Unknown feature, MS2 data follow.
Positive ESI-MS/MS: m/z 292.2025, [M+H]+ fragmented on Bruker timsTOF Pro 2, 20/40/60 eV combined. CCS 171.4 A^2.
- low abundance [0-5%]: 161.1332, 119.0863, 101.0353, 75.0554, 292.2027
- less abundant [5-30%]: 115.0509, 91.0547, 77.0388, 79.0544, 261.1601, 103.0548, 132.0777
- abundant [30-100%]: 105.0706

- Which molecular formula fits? C16H25N3O2
- Structure, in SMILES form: N(C)C(=O)NC(=O)CNC(CC)C(C)(C)c1ccccc1
